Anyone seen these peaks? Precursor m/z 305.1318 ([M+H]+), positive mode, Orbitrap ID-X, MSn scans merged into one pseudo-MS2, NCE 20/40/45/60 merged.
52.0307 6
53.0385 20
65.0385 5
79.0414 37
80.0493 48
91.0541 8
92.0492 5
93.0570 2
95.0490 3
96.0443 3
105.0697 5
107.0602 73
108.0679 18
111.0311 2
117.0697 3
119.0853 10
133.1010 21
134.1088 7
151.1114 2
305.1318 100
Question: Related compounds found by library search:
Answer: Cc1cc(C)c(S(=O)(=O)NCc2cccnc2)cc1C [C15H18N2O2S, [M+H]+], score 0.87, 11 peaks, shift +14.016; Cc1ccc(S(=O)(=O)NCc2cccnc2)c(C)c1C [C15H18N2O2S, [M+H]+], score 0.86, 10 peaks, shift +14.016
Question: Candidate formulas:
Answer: C16H20N2O2S (-0.1 ppm), C10H19F3N2O5 (-0.3 ppm), C12H23ClF2O4 (-2.5 ppm), C10H23Cl2FN4O (+4.0 ppm); 23 CHNOPSFCl formulas within 5 ppm
Question: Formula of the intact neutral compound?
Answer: C16H20N2O2S
Question: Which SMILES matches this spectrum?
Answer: Cc1cc(S(=O)(=O)NCc2cccnc2)c(C)c(C)c1C
Question: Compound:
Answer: (3-pyridylmethyl)[(2,3,4,5-tetramethylphenyl)sulfonyl]amine
